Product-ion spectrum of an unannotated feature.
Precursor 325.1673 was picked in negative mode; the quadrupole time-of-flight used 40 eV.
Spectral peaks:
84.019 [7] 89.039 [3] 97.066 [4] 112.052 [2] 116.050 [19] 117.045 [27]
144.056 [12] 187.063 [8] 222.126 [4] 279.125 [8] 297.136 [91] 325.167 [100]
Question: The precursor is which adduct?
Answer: [M-H]-
Question: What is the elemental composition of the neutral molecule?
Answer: C18H22N4O2
Question: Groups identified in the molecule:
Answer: amide, alcohol, benzene ring, piperidine
Question: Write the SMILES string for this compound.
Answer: O=C(c1nn[nH]c1-c1ccccc1)N1CCC(O)(C2CCC2)CC1
